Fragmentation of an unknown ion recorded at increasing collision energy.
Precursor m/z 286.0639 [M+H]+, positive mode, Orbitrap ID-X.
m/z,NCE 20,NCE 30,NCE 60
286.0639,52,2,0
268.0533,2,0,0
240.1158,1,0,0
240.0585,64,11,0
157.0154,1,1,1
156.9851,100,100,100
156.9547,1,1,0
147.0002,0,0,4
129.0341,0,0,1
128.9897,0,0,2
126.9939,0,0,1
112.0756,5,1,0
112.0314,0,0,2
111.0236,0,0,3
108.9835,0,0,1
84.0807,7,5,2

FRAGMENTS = 240.0585 C12H12ClFNO+, 156.9851 C7H3ClFO+
FORMULA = C13H13ClFNO3
SMILES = CC1(C(=O)O)CCN(C(=O)c2ccc(Cl)cc2F)C1
